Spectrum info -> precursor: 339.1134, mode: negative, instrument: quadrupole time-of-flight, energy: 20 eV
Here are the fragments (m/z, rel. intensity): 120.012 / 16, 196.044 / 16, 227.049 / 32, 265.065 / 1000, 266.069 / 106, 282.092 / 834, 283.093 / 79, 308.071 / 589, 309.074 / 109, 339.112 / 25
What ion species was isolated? [M-H]-. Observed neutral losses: CH5N (methylamine) to 308.071. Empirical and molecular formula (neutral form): C14H20N4O4S. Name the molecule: N-{2-[(methylcarbamoyl)amino]ethyl}-3-[(prop-2-en-1-yl)sulfamoyl]benzamide. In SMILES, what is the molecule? C=CCNS(=O)(=O)c1cccc(C(=O)NCCNC(=O)NC)c1.
